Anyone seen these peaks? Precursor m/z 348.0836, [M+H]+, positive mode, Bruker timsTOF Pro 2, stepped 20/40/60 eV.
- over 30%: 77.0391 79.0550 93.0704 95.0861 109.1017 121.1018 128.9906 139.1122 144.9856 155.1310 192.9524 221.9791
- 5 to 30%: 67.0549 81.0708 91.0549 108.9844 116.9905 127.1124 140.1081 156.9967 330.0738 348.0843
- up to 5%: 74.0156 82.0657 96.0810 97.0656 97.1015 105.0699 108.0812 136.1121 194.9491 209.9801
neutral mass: 347.0758
formula: C15H19ClFNO3S
diagnostic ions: 77.0391 = phenyl
smiles: O=S(=O)(NCC1CCOC2(CCC2)C1)c1ccc(Cl)cc1F
